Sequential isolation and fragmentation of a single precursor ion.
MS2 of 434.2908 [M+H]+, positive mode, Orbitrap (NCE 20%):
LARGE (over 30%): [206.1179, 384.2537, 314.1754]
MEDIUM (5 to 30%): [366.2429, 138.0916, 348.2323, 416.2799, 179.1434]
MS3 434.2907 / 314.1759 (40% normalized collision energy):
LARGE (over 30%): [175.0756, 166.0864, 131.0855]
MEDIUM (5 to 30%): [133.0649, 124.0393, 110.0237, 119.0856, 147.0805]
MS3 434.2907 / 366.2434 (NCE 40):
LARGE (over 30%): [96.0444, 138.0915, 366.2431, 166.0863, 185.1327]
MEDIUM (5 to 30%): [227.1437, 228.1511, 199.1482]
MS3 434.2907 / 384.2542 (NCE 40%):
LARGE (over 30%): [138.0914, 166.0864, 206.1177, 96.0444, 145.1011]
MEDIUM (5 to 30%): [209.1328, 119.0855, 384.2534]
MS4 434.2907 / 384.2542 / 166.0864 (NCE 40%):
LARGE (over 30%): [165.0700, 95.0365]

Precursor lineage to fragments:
C25H40NO5+, minus C6H16O2 gives C19H24NO3+
C25H40NO5+, minus CH8O3 gives C24H32NO2+
C25H40NO5+, minus CH6O2 gives C24H34NO3+
Q: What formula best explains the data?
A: C25H39NO5
Q: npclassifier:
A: Alkaloids > Pseudoalkaloids > Cytochalasan alkaloids
Q: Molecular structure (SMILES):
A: COC1CC(=O)C23C(=O)NC(CC(C)C)C2C(C)C(C)=CC3C=C(C)CCC(O)C1O
Q: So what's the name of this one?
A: Flavichalasine F
